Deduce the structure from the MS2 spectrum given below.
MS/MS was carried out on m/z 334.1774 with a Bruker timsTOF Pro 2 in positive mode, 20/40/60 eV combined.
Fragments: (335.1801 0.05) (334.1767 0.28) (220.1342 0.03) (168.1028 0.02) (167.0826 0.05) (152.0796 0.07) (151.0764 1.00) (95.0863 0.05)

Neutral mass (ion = [M+H]+): 334.1774 - 1.0073 = 333.1701 Da.
Within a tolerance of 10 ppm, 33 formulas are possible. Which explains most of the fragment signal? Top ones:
C10H23N9O2S +1.7 ppm, 96%
C15H20FN7O -3.6 ppm, 96%
C17H23N3O4 +3.8 ppm, 96%
Tie-break: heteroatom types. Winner C17H23N3O4 (+3.8 ppm, RDBE 8); runner-up C10H23N9O2S needs more element kinds.
How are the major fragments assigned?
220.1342 C13H18NO2+, loss of C4H6N2O2
167.0826 C8H11N2O2+, loss of C9H13NO2
151.0764 C9H11O2+, loss of C8H13N3O2
95.0863 C7H11+, loss of C10H13N3O4
Product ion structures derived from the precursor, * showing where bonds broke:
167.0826 *C1COCC1Oc1cnn(C)c1
151.0764 *C(=O)c1cc(CC)c(CC)o1
What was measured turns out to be CCc1cc(C(=O)NC2COCC2Oc2cnn(C)c2)oc1CC, i.e. C17H23N3O4.
